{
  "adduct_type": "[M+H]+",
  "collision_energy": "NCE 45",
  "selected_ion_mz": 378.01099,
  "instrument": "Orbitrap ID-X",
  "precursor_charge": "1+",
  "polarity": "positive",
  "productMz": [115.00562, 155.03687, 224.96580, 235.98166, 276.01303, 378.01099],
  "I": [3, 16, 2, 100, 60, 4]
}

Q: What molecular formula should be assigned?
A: C15H13BrClN5
Q: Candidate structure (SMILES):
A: Clc1cnn(CC2CN(c3ncc4cc(Br)ccc4n3)C2)c1
